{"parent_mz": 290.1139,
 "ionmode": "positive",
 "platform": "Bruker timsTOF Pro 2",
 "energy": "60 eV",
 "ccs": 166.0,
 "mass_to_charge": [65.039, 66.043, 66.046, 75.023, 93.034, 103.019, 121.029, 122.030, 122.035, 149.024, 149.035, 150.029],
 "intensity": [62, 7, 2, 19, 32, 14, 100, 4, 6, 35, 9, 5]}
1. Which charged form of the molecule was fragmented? [M+H]+
2. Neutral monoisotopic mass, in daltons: 289.1063
3. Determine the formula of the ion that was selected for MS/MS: C14H16N3O4+
4. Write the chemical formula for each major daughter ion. 149.035 C7H5N2O2+, 149.024 C8H5O3+, 121.029 C7H5O2+, 103.019 C7H3O+, 93.034 C6H5O+, 75.023 C6H3+
5. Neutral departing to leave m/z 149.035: C7H11NO2
6. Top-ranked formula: C14H15N3O4
7. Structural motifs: carboxylic acid; amide; benzene ring
8. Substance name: 4-{[2-methyl-1-(1,2,4-oxadiazol-3-yl)propyl]carbamoyl}benzoic acid
9. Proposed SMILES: C(C)(C)C(NC(=O)c1ccc(C(=O)O)cc1)c1ncon1
